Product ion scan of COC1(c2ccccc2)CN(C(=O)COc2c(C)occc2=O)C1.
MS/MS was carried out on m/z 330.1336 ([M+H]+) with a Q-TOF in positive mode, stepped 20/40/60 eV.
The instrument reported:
139.0398 (100), 167.0347 (74), 109.0289 (6)
CCS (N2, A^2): 178.3
